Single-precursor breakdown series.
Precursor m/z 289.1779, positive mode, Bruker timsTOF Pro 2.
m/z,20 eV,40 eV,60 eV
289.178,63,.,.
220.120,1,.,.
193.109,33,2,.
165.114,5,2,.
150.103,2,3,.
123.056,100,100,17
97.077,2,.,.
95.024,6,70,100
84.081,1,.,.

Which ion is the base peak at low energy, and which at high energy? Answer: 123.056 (C6H7N2O+) and 95.024 (C4H3N2O+), respectively.
Which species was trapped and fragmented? [M+H]+. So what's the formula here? C14H20N6O. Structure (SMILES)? CCn1cc(C(=O)N2CCCCC2c2n[nH]c(C)n2)cn1.
